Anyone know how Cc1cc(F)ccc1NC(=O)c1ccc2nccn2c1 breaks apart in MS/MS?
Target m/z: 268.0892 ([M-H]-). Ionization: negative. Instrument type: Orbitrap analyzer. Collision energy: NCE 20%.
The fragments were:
mz_array <- c(117.0455, 150.0356, 268.0888)
intensity_array <- c(17, 8, 100)
